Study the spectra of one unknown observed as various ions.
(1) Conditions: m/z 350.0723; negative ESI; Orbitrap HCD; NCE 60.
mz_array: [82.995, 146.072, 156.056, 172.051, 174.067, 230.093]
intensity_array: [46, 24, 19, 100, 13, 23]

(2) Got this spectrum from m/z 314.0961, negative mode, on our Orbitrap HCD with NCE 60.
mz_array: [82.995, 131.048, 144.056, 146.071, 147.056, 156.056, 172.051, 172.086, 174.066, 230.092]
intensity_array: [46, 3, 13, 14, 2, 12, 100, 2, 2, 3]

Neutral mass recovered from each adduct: 315.1029 from 350.0723 as [M+Cl]-, 315.1034 from 314.0961 as [M-H]-.
What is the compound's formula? C16H17N3O2S
Assign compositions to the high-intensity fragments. from the [M-H]- precursor, 172.051 C9H6N3O-; 156.056 C9H6N3-; 146.071 C8H8N3-; 144.056 C8H6N3-; 82.995 C4H3S-
Predicted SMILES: O=C(Cn1c(NCCCO)nc2ccccc21)c1cccs1
Name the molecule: 2-{2-[(3-hydroxypropyl)amino]-1H-benzimidazol-1-yl}-1-(2-thienyl)ethanone
